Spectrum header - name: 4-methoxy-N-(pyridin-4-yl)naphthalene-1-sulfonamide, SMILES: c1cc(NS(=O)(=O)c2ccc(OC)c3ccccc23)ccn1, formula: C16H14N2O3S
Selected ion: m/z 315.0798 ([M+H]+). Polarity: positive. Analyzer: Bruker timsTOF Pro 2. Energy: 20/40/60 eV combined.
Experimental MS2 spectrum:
big peaks (above 30% of base peak): [127.055 [C10H7+]	157.065 [C11H9O+]	173.060	315.081 [C16H15N2O3S+]]
mid-size peaks (5-30%): [114.047 [C9H6+]	142.042 [C10H6O+]	145.065 [C10H9O+]	157.007 [C5H5N2O2S+]]
Ion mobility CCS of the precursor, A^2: 174.0
